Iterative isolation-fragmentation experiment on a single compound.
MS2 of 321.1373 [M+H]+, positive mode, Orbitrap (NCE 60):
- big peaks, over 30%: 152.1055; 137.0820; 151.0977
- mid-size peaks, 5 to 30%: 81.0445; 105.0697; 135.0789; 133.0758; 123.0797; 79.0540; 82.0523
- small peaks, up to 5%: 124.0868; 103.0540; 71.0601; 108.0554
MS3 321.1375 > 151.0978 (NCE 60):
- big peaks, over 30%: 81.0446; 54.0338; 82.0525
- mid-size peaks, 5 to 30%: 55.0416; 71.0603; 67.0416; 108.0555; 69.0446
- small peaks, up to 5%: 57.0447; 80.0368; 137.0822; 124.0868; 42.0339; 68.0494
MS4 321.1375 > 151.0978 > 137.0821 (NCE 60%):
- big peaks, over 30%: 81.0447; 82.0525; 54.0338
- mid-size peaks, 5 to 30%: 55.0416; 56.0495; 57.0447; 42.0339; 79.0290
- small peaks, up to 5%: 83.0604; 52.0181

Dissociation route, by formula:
C15H21N4O2S+ -(C8H10O2S)-> C7H11N4+ -(CH2)-> C6H9N4+
Formula: C15H20N4O2S
Smiles: Cc1ccc(S(=O)(=O)NCc2ccnc(N(C)C)n2)cc1C
